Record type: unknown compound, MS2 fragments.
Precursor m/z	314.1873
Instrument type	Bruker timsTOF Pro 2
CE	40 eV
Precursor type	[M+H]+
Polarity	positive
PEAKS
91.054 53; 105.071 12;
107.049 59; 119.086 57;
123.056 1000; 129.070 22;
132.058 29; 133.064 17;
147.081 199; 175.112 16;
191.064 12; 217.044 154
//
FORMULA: C18H23N3O2
SMILES: CCOc1ccc(C2CCCN2C(=O)c2cc(C)n(C)n2)cc1
